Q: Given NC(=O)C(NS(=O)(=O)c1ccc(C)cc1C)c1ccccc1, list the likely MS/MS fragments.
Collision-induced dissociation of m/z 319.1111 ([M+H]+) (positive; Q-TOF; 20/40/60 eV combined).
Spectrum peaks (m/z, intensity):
Peak m/z	Intensity
274.0900	70
169.0320	30
134.0603	60
106.0659	100
105.0702	82
103.0547	15
79.0551	34
77.0393	21
CCS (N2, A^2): 170.0
